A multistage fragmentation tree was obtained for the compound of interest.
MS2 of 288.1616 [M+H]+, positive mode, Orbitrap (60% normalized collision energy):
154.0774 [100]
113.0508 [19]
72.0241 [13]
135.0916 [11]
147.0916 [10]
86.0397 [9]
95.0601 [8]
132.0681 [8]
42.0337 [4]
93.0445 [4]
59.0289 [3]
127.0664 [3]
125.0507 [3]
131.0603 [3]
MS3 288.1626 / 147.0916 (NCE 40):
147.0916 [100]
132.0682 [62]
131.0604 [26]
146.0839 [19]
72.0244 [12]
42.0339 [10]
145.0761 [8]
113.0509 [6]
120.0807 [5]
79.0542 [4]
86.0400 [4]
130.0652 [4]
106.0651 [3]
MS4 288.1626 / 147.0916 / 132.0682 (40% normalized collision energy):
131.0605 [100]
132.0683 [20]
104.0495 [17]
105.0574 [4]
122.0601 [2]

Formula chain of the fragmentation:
C15H19FN5+, minus C6H8FN3 gives C9H11N2+, minus CH3 gives C8H8N2+
Determine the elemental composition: C15H18FN5. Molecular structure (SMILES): Cc1nc(C)nc(N2CC(c3nc(C)cc(C)n3)C2)c1F.
